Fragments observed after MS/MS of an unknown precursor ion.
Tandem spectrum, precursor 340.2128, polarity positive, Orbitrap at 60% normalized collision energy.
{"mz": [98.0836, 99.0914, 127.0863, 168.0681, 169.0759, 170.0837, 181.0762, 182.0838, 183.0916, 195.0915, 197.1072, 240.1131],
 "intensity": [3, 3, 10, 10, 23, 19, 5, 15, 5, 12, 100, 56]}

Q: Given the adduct [M+H]+, what is the neutral mass? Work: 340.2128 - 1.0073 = 339.2055 Da.
Mass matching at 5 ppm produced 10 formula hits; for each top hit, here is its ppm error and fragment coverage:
C11H29N7O3S +0.8 ppm, 6%
C19H25N5O -1.1 ppm, 100%
C11H27ClFN9 -2.0 ppm, 24%
C16H26FN5O2 -4.5 ppm, 23%
Evidence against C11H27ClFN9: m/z 127.0863 is matched only by C6H11N2O+ from C19H25N5O.
Formula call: C19H25N5O | -1.1 ppm | RDBE 10
Assign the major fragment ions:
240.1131 C14H14N3O+, loss of C5H12N2
197.1072 C13H13N2+, loss of C6H13N3O
182.0838 C12H10N2+, loss of C7H16N3O
170.0837 C11H10N2+, loss of C8H16N3O
169.0759 C11H9N2+, loss of C8H17N3O
Which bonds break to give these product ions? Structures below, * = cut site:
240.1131 *C(=O)N1CCC(c2ccc3cccnc3n2)CC1
197.1072 *CCC(CC*)c1ccc2cccnc2n1
Answer: C19H25N5O, CN1CCN(C(=O)N2CCC(c3ccc4cccnc4n3)CC2)CC1
